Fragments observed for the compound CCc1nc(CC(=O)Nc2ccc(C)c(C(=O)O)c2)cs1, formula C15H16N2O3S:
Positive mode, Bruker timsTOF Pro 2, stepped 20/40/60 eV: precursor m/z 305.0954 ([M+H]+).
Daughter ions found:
peakList <- data.frame(mz = c(126.0377, 134.0607, 305.0957, 70.9951, 154.0326, 287.0849, 106.0655, 128.0334, 152.0714),
  intensity = c(100, 35, 31, 27, 18, 14, 10, 6, 3))
CCS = 175.7
